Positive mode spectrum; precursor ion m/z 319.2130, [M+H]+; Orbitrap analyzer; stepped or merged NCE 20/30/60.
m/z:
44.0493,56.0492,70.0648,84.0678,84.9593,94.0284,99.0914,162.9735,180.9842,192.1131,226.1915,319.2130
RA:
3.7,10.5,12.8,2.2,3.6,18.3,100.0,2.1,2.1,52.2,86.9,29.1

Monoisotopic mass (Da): 318.2056. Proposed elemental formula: C17H26N4O2. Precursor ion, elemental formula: C17H27N4O2+. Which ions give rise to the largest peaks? 226.1915 C12H24N3O+, 192.1131 C10H14N3O+, 99.0914 C5H11N2+, 94.0284 C5H4NO+, 70.0648 C4H8N+. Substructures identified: amide; tertiary amine; piperidine; piperazine. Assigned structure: c1c[nH]c(C(=O)N2CCN(CC(=O)N3CCCCC3C)CC2)c1.
